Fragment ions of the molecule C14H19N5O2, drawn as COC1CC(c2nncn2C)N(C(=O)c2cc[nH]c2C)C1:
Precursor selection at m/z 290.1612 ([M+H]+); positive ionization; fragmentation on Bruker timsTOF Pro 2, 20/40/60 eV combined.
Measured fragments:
mz:80.0509 ab:4 C5H6N+; mz:84.0570 ab:36 C3H6N3+; mz:100.0767 ab:18 C5H10NO+; mz:108.0454 ab:100 C6H6NO+; mz:183.1250 ab:49 C8H15N4O+; mz:290.1618 ab:7 C14H20N5O2+
